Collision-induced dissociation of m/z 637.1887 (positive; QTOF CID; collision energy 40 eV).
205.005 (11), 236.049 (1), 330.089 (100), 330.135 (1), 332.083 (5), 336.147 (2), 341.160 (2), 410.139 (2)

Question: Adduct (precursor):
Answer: [2M+Na]+
Question: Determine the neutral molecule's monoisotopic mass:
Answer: 307.0991
Question: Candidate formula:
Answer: C14H17N3O3S
Question: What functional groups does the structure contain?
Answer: carboxylic acid, amide, imidazole, thiazole
Question: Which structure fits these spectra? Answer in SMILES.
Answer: O=C(Cc1cn2ccsc2n1)NC1(C(=O)O)CCCCC1
Question: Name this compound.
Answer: 1-(2-{imidazo[2,1-b][1,3]thiazol-6-yl}acetamido)cyclohexane-1-carboxylic acid
